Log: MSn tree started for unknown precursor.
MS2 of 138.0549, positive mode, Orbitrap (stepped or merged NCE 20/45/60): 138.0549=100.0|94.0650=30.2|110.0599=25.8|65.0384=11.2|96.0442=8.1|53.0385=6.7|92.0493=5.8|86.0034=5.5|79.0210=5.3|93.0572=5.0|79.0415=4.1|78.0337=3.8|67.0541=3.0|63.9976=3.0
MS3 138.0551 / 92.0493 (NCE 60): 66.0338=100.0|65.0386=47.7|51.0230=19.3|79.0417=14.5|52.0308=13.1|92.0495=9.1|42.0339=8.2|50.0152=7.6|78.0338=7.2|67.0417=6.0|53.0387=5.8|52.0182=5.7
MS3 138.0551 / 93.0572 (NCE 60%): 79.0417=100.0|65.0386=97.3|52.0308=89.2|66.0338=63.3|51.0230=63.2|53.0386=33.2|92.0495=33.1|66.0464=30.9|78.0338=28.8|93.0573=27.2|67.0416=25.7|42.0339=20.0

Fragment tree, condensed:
C7H8NO2+, minus CH2O2 gives C6H6N+
C7H8NO2+, minus CHO2 gives C6H7N+
adduct	[M]+
formula	C7H8NO2+
name	Trigonelline
smiles	C[n+]1cccc(C(=O)O)c1
reported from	Coffea arabica, Schumanniophyton magnificum, Pisum sativum, Trigonella foenum-graecum, among others
